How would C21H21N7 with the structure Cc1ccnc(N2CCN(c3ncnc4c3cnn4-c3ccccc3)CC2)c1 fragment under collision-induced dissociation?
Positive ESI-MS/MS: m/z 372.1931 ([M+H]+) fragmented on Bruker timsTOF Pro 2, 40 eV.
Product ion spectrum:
92.050	6
135.092	42
161.108	68
211.098	13
238.109	100
264.124	10
CCS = 191.3
